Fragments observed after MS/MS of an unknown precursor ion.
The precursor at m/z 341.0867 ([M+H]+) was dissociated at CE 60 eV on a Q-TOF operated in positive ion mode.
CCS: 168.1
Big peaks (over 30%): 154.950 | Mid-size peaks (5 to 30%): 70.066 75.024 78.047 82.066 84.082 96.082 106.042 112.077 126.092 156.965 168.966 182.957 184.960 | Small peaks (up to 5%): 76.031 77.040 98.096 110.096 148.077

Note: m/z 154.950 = C6H4Br+. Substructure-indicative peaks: 84.082 = tetrahydropyridinium (piperidine type). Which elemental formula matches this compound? C15H21BrN2O2. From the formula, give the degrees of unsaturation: 6. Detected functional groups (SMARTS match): amide, secondary amine, benzene ring, piperidine, aryl bromide. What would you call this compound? 2-(4-bromophenoxy)-1-{3-[(methylamino)methyl]piperidin-1-yl}ethan-1-one. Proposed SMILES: c1cc(Br)ccc1OCC(=O)N1CCCC(CNC)C1.
